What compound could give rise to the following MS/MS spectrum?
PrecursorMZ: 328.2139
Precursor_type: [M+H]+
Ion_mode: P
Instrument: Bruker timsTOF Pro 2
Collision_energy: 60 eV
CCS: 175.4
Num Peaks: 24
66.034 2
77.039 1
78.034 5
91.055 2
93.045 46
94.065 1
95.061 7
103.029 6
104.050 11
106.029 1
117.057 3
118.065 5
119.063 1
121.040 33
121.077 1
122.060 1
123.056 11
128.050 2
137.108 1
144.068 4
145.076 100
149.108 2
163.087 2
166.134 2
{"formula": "C18H25N5O", "name": "3-{3-[(1-methyl-1H-pyrazol-4-yl)methyl]pyrrolidine-1-carbonyl}-N-(propan-2-yl)pyridin-2-amine", "smiles": "CC(C)Nc1ncccc1C(=O)N1CCC(Cc2cnn(C)c2)C1"}
